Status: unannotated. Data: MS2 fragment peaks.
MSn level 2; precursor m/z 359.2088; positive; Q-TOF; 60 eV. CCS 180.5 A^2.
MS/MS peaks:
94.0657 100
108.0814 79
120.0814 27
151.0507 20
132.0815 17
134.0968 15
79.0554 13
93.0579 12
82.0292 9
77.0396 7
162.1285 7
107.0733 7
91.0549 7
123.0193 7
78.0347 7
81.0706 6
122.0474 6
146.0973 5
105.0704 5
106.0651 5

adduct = [M+H]+
formula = C19H26N4O3
smiles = C(=O)(c1ccc(=O)n(CCOC)n1)N1CCCCCC1c1cccn1C
name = 2-(2-methoxyethyl)-6-[2-(1-methyl-1H-pyrrol-2-yl)azepane-1-carbonyl]-2,3-dihydropyridazin-3-one
